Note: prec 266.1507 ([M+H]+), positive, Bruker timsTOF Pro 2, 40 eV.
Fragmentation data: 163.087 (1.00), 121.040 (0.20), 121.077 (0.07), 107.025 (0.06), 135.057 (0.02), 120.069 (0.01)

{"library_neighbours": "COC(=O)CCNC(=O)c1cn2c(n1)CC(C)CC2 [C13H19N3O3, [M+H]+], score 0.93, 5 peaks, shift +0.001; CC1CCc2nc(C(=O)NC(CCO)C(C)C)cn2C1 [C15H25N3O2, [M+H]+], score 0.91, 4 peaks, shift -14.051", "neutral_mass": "265.1426", "candidate_formulas": "C10H20FN3O4 (-1.4 ppm), C13H19N3O3 (+2.9 ppm), C11H16FN7 (-6.4 ppm), C7H20N7O2P (+6.8 ppm), C10H23N3O3S (-9.8 ppm); 11 CHNOPSFCl formulas within 10 ppm", "formula": "C13H19N3O3", "fragments": "163.087 C9H11N2O+, 121.077 C7H9N2+, 121.040 C6H5N2O+, 107.025 C5H3N2O+", "smiles": "COC(=O)CCNC(=O)c1cn2c(n1)CCC(C)C2"}
